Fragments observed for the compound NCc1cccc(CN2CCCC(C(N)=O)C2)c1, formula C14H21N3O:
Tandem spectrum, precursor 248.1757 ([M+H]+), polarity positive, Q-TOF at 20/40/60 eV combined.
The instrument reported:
+++ >30%: m/z 77.0392 [C6H5+] / 105.0702 [C8H9+] / 120.0811 [C8H10N+] / 231.1496 [C14H19N2O+] / 248.1760 [C14H22N3O+]
++ 5-30%: m/z 79.0548 [C6H7+] / 91.0548 [C7H7+] / 103.0547 [C8H7+]
